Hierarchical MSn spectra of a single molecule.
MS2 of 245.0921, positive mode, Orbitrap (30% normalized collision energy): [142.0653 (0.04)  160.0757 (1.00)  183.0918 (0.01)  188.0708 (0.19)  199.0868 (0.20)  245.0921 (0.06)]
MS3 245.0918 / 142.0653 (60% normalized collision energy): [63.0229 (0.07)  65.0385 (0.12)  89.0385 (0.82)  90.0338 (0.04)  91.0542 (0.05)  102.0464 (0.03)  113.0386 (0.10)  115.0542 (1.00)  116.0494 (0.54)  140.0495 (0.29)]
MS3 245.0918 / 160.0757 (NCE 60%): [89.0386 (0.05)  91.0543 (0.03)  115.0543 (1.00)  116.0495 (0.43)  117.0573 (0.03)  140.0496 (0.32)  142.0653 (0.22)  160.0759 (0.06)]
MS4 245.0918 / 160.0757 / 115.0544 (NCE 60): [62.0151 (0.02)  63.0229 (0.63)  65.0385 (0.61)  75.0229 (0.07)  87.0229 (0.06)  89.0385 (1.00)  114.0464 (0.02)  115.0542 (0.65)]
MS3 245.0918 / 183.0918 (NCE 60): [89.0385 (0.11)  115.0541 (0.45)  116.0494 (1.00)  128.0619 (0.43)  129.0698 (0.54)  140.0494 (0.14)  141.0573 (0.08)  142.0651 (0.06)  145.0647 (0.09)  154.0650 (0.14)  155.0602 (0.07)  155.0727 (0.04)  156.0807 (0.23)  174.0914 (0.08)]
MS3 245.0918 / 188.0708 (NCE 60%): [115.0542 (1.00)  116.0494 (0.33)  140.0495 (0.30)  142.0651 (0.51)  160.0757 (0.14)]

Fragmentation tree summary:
C13H13N2O3+, minus C3H5NO3 gives C10H8N+
C13H13N2O3+, minus CH2O3 gives C12H11N2+
C13H13N2O3+, minus C2H3NO gives C11H10NO2+
How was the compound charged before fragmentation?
[M+H]+
Formula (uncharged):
C13H12N2O3
Which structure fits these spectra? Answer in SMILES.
Cc1cc(C(=O)NCC(=O)O)nc2ccccc12
